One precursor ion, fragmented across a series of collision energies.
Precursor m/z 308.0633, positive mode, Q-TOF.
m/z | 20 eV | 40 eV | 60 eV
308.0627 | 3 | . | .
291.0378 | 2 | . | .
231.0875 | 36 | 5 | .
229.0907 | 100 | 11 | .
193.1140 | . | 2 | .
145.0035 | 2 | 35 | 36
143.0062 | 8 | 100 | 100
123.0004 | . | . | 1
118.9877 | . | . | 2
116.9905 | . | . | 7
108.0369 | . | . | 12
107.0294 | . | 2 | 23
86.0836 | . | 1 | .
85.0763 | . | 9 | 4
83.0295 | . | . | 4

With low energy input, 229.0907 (C11H15ClFN2+) is the prominent product ion; with high energy input, 143.0062 (C7H5ClF+) is.
- Ionized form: [M+H]+
- For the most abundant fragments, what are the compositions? 229.0907 C11H15ClFN2+; 143.0062 C7H5ClF+; 108.0369 C7H5F+; 107.0294 C7H4F+
- What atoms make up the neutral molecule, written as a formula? C11H15ClFN3O2S
- Putative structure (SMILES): NS(=O)(=O)N1CCN(Cc2ccc(Cl)c(F)c2)CC1
